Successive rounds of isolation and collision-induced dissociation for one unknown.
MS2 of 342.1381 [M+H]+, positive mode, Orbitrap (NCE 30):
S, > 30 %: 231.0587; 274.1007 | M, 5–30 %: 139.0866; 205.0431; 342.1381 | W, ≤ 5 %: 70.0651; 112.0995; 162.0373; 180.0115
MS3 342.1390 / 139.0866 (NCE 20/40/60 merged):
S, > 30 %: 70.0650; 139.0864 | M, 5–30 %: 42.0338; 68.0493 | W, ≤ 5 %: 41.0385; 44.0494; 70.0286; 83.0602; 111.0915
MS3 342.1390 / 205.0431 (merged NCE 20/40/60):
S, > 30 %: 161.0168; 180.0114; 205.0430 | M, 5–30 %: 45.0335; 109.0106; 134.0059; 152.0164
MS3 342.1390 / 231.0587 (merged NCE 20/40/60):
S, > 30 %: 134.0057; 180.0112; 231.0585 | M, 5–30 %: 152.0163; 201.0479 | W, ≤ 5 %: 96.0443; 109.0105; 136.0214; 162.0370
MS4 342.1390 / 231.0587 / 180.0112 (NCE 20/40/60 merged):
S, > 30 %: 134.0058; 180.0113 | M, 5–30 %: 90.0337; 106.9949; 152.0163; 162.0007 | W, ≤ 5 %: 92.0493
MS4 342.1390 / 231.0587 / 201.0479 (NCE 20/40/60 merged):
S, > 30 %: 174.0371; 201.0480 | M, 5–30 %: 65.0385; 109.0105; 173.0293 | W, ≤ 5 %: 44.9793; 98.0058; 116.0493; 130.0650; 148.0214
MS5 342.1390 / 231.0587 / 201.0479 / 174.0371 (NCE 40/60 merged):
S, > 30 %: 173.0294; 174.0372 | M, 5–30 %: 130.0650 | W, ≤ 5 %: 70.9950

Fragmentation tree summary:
C17H20N5OS+, minus C10H9N3S gives C7H11N2O+
C17H20N5OS+, minus C7H11N3 gives C10H9N2OS+
C17H20N5OS+, minus C5H9N3 gives C12H11N2OS+, minus CH2O gives C11H9N2S+, minus CHN gives C10H8NS+
Q: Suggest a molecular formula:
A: C17H19N5OS
Q: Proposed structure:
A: c12ccccc1sc(C(=O)N1CCN(CCn3cccn3)CC1)n2
